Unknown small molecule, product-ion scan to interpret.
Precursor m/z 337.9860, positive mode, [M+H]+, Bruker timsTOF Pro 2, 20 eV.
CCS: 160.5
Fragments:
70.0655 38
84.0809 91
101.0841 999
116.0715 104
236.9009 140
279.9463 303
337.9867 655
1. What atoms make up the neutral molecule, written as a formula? C11H13BrFNO3S
2. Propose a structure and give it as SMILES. O1CCN(S(=O)(=O)c2ccc(F)c(Br)c2)CC1C
